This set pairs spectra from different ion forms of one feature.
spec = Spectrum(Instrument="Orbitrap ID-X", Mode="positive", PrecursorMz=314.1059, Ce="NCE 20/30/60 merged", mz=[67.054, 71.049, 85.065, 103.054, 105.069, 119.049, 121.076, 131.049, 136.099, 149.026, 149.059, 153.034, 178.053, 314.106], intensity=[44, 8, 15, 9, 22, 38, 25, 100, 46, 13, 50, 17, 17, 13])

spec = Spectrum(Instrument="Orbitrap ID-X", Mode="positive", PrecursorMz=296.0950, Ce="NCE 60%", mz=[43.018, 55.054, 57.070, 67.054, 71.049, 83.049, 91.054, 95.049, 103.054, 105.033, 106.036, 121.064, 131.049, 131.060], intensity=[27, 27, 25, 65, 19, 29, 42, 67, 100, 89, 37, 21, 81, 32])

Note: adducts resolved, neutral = 313.0986 from 314.1059 as [M+H]+; 313.0983 from 296.0950 as [M+H-H2O]+.
Write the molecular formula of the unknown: C14H19NO5S. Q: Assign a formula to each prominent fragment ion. from the [M+H]+ precursor, 149.059 C9H9O2+, 131.049 C9H7O+, 119.049 C8H7O+, 105.069 C8H9+, 67.054 C5H7+. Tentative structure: O=C(O)c1ccc(CCNS(=O)(=O)CC2CCCO2)cc1.
